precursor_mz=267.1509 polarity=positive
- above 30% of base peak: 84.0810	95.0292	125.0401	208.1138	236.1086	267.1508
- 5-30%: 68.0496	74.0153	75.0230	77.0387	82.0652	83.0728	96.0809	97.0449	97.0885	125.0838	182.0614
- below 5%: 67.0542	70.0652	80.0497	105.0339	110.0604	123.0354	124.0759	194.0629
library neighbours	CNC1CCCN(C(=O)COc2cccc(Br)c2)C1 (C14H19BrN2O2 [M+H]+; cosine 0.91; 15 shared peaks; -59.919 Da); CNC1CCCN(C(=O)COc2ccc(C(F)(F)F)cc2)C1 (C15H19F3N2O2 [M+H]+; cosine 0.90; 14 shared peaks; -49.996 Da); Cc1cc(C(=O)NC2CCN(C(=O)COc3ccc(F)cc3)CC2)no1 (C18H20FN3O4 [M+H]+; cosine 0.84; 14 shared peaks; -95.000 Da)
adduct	[M+H]+
formula	C14H19FN2O2
fragments	236.1086 C13H15FNO2+, 125.0401 C7H6FO+, 95.0292 C6H4F+
neutral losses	CH5N (methylamine) to 236.1086
diagnostic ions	84.0810 = tetrahydropyridinium (piperidine type), 77.0387 = phenyl
rdbe	6
smiles	CNC1CCCN(C(=O)COc2cccc(F)c2)C1
instrument	Bruker timsTOF Pro 2
collision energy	stepped 20/40/60 eV
ccs	155.5
